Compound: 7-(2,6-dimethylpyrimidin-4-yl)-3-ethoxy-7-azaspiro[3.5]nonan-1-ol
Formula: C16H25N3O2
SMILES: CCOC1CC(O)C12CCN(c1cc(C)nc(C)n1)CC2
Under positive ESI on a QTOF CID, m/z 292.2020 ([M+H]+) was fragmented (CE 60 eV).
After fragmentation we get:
# dominant (over 30%)
108.0684 [C6H8N2+],136.0874 [C7H10N3+],190.1344 [C11H16N3+],220.1447 [C12H18N3O+]
# intermediate (5 to 30%)
84.0439,96.0809 [C6H10N+],107.0608 [C6H7N2+],109.0761 [C6H9N2+],124.0873 [C6H10N3+],135.0922 [C8H11N2+],149.1075 [C9H13N2+],150.1002,161.1078 [C10H13N2+],191.1337,202.1340 [C12H16N3+],218.1295 [C12H16N3O+]
CCS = 174.6
